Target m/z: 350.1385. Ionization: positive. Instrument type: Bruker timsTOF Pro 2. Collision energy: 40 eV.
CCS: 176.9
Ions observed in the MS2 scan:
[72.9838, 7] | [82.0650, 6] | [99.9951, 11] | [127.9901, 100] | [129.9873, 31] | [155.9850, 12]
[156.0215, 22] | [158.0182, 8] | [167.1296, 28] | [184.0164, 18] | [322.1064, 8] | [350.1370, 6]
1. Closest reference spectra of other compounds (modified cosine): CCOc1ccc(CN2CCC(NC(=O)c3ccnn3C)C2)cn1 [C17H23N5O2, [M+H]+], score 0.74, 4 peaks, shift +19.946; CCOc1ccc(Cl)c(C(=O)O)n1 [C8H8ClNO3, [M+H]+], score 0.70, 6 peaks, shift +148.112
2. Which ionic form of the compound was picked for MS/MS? [M+H]+
3. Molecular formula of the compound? C16H20ClN5O2
4. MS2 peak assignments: 167.1296 C8H15N4+; 156.0215 C7H7ClNO+; 127.9901 C5H3ClNO+
5. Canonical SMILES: C1CN(C(=O)c2nc(OCC)ccc2Cl)CCC1c1nncn1C
